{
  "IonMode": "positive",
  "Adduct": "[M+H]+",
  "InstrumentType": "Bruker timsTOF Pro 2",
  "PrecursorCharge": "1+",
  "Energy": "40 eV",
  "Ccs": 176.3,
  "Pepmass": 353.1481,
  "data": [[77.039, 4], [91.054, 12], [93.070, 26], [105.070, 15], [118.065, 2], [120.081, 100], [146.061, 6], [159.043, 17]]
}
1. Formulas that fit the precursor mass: C15H21ClN6O2 (-1.8 ppm), C14H25ClN2O6 (+2.0 ppm), C18H19F3N2O2 (+2.7 ppm), C18H22F2N2OS (-3.6 ppm), C12H22ClFN6O3 (-5.0 ppm); 76 CHNOPSFCl formulas within 10 ppm
2. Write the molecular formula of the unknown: C18H19F3N2O2
3. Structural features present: methoxy; urea; benzene ring; trifluoromethyl
4. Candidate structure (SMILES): c1ccc(CNC(=O)NCc2ccccc2COC)cc1C(F)(F)F
